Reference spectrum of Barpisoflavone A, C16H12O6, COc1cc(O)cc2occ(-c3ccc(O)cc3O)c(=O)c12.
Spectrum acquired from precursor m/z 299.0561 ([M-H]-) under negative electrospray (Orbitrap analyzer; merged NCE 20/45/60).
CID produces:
strong (>30%): 299.0541
medium (5-30%): 175.0397 199.0394 212.0471 239.0339 240.0417 283.0232
weak (<5%): 149.0243
